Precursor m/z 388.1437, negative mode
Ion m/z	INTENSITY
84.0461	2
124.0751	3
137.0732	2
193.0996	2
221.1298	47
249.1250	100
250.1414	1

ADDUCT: [M-H]-
FORMULA: C20H24ClN3O3
SMILES: O=C(NC1CCN(C(=O)C2CC2)CC1)C1CC(=O)N(c2cccc(Cl)c2)C1
INSTRUMENT: Bruker timsTOF Pro 2
COLLISION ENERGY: 40 eV
CCS: 212.6
